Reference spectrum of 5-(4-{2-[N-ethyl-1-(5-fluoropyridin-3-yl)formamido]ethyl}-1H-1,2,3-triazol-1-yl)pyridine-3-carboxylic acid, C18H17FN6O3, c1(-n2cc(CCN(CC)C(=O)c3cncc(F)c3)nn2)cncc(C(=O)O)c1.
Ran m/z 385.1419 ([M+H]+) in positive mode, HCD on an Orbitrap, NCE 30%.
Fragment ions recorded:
96.0243 / 48
112.0756 / 67
114.0349 / 81
124.0192 / 999
140.0341 / 94
161.1072 / 23
169.0772 / 28
180.0693 / 38
181.0771 / 40
188.1182 / 93
189.0658 / 440
191.0979 / 64
192.1057 / 29
206.1288 / 68
207.0928 / 25
209.1085 / 100
216.1132 / 39
219.0928 / 46
232.1081 / 30
244.0516 / 763
